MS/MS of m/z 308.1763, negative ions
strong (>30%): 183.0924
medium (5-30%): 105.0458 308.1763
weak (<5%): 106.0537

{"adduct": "[M-H]-", "formula": "C19H23N3O", "smiles": "O=C(Nc1ccc(Nc2ccccc2)cc1)NC1CCCCC1", "instrument": "Orbitrap ID-X, MSn scans merged into one pseudo-MS2", "collision_energy": "stepped or merged NCE 20/30/40/60"}
